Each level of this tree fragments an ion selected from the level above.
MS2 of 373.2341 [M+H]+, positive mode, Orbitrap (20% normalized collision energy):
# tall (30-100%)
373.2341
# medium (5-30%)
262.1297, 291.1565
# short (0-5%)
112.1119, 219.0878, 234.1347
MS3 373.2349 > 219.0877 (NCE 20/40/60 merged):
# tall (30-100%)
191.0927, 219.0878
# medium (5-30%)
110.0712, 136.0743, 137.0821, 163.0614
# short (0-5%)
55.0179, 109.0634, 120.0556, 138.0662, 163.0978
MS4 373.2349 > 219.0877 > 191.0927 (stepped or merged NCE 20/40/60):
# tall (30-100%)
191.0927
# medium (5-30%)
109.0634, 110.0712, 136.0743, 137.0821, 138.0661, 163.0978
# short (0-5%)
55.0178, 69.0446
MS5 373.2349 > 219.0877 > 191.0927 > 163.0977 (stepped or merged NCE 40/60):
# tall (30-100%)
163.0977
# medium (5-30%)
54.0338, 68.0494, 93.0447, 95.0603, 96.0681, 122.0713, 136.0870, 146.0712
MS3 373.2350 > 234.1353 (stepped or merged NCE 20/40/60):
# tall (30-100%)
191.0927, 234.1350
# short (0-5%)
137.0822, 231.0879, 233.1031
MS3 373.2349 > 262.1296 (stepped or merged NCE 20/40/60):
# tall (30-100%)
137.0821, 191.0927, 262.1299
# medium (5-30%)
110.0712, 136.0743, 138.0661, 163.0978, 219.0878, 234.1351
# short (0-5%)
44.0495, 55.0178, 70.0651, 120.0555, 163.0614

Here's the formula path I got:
C19H29N6O2+ -(C9H18N2)-> C10H11N4O2+ -(CO)-> C9H11N4O+ -(CO)-> C8H11N4+
C19H29N6O2+ -(C8H13NO)-> C11H16N5O+
C19H29N6O2+ -(C7H13N)-> C12H16N5O2+
{"formula": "C19H28N6O2", "name": "1-cyclohexyl-5-oxo-N-[2-(piperazin-1-yl)pyrimidin-5-yl]pyrrolidine-3-carboxamide", "smiles": "O=C(Nc1cnc(N2CCNCC2)nc1)C1CC(=O)N(C2CCCCC2)C1"}
